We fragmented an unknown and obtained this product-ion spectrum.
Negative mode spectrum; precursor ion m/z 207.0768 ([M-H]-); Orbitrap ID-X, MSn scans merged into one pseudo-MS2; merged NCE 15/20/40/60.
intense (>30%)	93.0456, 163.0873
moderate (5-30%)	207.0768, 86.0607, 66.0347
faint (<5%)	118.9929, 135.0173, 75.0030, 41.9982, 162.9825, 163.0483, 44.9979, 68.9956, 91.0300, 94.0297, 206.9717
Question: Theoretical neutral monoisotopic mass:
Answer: 208.0848
Question: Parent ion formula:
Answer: C10H11N2O3-
Question: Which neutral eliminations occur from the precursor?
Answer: CO2 (carbon dioxide) to 163.0873
Question: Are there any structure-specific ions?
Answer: 41.9982 = cyanate
Question: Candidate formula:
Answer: C10H12N2O3
Question: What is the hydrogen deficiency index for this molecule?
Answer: 6
Question: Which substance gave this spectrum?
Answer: 2-isobutyramidoisonicotinic acid
Question: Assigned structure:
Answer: CC(C)C(=O)Nc1cc(C(=O)O)ccn1
